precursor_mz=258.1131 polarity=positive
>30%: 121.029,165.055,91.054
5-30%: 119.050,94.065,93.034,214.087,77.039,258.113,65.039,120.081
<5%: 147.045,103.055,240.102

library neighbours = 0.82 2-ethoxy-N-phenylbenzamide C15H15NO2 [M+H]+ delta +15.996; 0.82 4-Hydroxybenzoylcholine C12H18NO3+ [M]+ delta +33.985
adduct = [M+H]+
candidate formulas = C7H17ClFN5O2 (+1.3 ppm), C12H16FNO4 (-2.0 ppm), C15H15NO3 (+2.5 ppm), C7H19N3O5S (+5.0 ppm); 19 CHNOPSFCl formulas within 10 ppm
formula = C15H15NO3
diagnostic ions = 77.039 = phenyl
smiles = C(O)COc1ccccc1C(=O)Nc1ccccc1
instrument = Bruker timsTOF Pro 2
collision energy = stepped 20/40/60 eV
ccs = 155.6
